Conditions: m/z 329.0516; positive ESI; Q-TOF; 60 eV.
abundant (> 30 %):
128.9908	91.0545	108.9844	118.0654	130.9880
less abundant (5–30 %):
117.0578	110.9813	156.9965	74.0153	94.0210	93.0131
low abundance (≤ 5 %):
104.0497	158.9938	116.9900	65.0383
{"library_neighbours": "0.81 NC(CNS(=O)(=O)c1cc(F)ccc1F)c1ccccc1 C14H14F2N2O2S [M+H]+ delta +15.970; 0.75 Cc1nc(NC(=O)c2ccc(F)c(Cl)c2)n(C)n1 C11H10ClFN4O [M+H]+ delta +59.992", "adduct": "[M+H]+", "formula": "C14H14ClFN2O2S", "fragments": "128.9908 C6H3ClF+; 108.9844 C6H2Cl+; 91.0545 C7H7+", "smiles": "c1cc(Cl)c(S(=O)(=O)NCC(N)c2ccccc2)cc1F"}
